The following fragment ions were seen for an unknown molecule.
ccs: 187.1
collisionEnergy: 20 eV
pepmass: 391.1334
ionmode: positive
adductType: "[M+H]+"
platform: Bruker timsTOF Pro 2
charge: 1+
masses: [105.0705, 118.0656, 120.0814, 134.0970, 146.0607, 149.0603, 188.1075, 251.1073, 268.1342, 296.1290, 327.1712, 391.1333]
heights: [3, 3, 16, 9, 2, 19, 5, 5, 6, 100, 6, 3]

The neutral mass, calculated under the [M+H]+ assumption, is 391.1334 - 1.0073 = 390.1261 Da.
Of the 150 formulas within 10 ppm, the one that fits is C19H22N2O5S (+3.0 ppm, RDBE 10).
Fragment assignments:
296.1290 C18H18NO3+, loss of CH5NO2S
268.1342 C17H18NO2+, loss of C2H5NO3S
251.1073 C17H15O2+, loss of C2H8N2O3S
188.1075 C12H14NO+, loss of C7H9NO4S
149.0603 C9H9O2+, loss of C10H14N2O3S
134.0970 C9H12N+, loss of C10H11NO5S
120.0814 C8H10N+, loss of C11H13NO5S
Substructure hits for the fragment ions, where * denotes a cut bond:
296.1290 *Cc1ccccc1CNC(=O)C1Oc2ccccc2OC1C
149.0603 *C1Oc2ccccc2OC1C
120.0814 *Cc1ccccc1CN*
Identified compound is 3-methyl-N-({2-[(methylsulfamoyl)methyl]phenyl}methyl)-2,3-dihydro-1,4-benzodioxine-2-carboxamide; C19H22N2O5S; CNS(=O)(=O)Cc1ccccc1CNC(=O)C1Oc2ccccc2OC1C
